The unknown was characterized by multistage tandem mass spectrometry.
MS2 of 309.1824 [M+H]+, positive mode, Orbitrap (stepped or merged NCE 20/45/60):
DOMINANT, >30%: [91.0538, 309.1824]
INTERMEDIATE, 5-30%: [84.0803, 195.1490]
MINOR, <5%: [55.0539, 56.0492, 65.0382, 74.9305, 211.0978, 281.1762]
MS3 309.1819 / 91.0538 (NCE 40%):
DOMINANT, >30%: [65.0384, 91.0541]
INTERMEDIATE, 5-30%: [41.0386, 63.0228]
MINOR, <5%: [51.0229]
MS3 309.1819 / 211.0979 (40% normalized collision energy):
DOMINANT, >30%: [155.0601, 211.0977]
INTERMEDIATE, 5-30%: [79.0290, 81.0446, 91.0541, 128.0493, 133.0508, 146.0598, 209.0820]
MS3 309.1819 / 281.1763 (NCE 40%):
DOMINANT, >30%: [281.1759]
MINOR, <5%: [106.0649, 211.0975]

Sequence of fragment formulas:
C17H21N6+, minus C10H14N6 gives C7H7+
C17H21N6+, minus N2 gives C17H21N4+
Q: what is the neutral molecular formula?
C17H20N6
Which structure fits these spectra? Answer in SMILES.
n1nn(Cc2ccccc2)c2ncnc(N3CCC(C)CC3)c12
